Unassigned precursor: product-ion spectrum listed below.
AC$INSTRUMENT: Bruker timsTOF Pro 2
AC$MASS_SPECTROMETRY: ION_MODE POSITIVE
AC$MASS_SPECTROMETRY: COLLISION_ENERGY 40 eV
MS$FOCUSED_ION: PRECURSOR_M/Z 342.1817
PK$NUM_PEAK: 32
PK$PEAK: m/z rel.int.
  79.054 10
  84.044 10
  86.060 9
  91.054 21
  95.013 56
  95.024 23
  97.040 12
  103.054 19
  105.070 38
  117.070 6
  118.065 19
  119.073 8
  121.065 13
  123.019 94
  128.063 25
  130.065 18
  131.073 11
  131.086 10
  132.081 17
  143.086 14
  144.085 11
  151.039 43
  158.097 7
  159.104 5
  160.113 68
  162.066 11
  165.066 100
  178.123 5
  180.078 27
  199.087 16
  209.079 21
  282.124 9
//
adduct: [M+H]+
formula: C19H23N3O3
name: 6-(2-methyl-6-phenylmorpholine-4-carbonyl)-2-propyl-2,3-dihydropyridazin-3-one
smiles: CCCn1nc(C(=O)N2CC(C)OC(c3ccccc3)C2)ccc1=O
